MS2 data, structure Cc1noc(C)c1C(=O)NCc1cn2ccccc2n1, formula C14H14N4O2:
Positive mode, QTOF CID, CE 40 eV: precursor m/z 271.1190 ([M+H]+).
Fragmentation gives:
mz,intensity,formula
131.0606,999,C8H7N2+
105.0448,277,C6H5N2+
82.0286,198,C4H4NO+
124.0396,99,C6H6NO2+
78.0333,44,C5H4N+
CCS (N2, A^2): 163.8
